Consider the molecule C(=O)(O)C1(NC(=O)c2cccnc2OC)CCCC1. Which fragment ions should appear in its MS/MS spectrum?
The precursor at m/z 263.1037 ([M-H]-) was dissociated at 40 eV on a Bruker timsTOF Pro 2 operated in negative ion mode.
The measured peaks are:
    78.0339 0.83 <C5H4N->
    106.0277 0.08
    108.0446 0.20 <C6H6NO->
    110.0609 0.12 <C6H8NO->
    132.0328 0.22 <C7H4N2O->
    133.0397 0.18
    145.0404 0.14 <C8H5N2O->
    158.0490 1.00 <C9H6N2O->
    169.0767 0.15 <C11H9N2->
    187.0879 0.66 <C11H11N2O->
    188.0588 0.22 <C10H8N2O2->
    217.1001 0.07 <C12H13N2O2->
Ion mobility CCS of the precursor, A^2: 246.9
